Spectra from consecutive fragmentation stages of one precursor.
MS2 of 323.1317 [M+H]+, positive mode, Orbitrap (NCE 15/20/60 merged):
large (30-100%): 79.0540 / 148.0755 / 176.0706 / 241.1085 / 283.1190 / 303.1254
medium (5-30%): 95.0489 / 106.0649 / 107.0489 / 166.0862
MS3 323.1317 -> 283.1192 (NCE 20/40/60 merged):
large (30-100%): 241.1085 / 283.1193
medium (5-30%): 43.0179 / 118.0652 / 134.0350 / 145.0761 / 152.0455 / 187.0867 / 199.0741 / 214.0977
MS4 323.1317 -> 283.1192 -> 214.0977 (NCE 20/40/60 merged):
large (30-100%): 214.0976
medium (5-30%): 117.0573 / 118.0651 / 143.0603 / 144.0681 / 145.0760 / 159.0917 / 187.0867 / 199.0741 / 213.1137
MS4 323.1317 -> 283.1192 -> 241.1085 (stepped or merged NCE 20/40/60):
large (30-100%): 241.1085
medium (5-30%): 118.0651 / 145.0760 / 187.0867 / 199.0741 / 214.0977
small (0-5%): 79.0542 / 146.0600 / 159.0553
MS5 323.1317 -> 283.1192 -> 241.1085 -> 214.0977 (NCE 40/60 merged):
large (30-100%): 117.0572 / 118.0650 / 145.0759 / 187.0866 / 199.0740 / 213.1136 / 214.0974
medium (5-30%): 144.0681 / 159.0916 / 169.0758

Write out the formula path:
C15H17F2N4O2+ -(F2H2)-> C15H15N4O2+ -(C3H3NO)-> C12H12N3O+
C15H17F2N4O2+ -(F2H2)-> C15H15N4O2+ -(C2H2O)-> C13H13N4O+ -(CHN)-> C12H12N3O+
Formula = C15H16F2N4O2
Smiles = CC(=O)Nc1cc(C(=O)Nc2cnn(C)c2C(F)F)ccc1C
